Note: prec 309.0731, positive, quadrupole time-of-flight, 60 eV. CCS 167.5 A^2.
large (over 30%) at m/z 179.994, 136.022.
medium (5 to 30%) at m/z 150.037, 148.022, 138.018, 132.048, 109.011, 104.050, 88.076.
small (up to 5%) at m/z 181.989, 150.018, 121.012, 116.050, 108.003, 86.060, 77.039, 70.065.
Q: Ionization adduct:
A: [M+H]+
Q: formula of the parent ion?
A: C14H17N2O2S2+
Q: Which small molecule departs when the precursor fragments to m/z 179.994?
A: C6H11NO2
Q: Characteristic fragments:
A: 77.039 = phenyl
Q: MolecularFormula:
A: C14H16N2O2S2
Q: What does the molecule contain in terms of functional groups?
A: amide; thioether; benzene ring; morpholine; thiazole
Q: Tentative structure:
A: c1(CSCC(=O)N2CCOCC2)nc2ccccc2s1
